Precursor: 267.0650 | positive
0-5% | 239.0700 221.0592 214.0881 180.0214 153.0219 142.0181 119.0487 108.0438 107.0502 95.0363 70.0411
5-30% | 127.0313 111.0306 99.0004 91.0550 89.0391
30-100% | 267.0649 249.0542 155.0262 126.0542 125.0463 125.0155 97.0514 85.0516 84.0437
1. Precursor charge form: [M+H]+
2. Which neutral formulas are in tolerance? C8H14N2O6S (+1.8 ppm), C11H11ClN4O2 (+2.5 ppm), C11H19ClOS2 (+4.3 ppm), C9H15FN2O2S2 (+6.9 ppm); 37 CHNOPSFCl formulas within 10 ppm
3. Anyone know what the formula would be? C11H11ClN4O2
4. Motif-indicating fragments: 125.0155 = chlorobenzyl
5. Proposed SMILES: Cc1cc(OCC(=O)Nc2nnc[nH]2)ccc1Cl
6. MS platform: Bruker timsTOF Pro 2
7. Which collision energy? stepped 20/40/60 eV
8. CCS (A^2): 168.7
